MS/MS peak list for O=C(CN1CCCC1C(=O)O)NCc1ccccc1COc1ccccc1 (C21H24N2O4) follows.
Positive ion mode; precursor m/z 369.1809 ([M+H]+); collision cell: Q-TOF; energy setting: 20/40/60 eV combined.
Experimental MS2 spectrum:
70.065 21%;
82.065 11%;
84.081 10%;
100.076 60%;
105.070 11%;
118.065 6%;
120.081 7%;
128.071 100%;
229.134 16%;
275.140 45%;
323.176 17%;
369.181 24%
CCS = 184.8
